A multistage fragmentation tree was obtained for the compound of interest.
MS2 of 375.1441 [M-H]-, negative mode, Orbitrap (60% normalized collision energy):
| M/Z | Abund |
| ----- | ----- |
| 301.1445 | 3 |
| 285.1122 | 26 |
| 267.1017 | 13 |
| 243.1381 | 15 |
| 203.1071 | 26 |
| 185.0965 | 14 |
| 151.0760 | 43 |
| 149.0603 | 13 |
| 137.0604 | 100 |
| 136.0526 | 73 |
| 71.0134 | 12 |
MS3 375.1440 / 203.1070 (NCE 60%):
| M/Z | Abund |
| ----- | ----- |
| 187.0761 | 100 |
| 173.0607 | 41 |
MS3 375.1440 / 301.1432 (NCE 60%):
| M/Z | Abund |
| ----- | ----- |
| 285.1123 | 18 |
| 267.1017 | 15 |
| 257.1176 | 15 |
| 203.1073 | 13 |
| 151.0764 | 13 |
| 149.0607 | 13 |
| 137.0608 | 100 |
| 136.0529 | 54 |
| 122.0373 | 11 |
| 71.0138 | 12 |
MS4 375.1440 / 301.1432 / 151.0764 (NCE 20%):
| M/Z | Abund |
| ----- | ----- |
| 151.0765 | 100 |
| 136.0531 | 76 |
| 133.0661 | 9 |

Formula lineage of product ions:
C20H23O7-, minus C7H8O5 gives C13H15O2-
C20H23O7-, minus C2H2O3 gives C18H21O4-, minus C9H10O2 gives C9H11O2-
Which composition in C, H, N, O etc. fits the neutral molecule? C20H24O7. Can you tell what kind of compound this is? Prenol lipids / Terpene lactones. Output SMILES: C=C1C(O)C2(O)OCC34C(CC5C(C)=CC(=O)C(O)C5(C)C23)OC(=O)CC14. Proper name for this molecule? Ailanthone. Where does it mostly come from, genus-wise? Ailanthus.
